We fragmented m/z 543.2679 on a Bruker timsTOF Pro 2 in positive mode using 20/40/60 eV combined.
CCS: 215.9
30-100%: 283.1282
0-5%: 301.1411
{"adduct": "[2M+Na]+", "formula": "C12H16N6O", "fragments": "283.1282 C12H16N6NaO+"}
